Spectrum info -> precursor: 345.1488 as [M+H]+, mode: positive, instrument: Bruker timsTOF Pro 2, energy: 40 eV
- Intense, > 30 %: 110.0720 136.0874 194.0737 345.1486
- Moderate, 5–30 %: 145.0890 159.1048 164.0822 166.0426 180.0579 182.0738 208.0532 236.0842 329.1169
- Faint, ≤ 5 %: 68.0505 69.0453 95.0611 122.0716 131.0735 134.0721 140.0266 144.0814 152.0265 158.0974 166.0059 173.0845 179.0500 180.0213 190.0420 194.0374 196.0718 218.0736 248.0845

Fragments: 236.0842 C13H15ClNO+, 208.0532 C11H11ClNO+, 194.0737 C11H13ClN+, 182.0738 C10H13ClN+, 166.0426 C9H9ClN+, 164.0822 C8H10N3O+, 136.0874 C7H10N3+, 110.0720 C5H8N3+
Formula: C18H21ClN4O
Smiles: Cc1nc2n(n1)CC(C(=O)N1CC(C)(C)c3ccc(Cl)cc31)CC2
